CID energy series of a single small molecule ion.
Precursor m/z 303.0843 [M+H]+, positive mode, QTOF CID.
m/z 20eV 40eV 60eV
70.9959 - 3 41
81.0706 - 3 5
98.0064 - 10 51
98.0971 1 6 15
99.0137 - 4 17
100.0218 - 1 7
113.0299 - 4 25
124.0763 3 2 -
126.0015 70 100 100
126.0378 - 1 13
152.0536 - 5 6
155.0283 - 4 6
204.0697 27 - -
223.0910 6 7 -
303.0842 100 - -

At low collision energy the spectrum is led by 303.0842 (C12H19N2O3S2+); at high energy, 126.0015 (C5H4NOS+) takes over.
{"formula": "C12H18N2O3S2", "smiles": "Cc1ncsc1C(=O)N1CCCCC(S(C)(=O)=O)C1"}
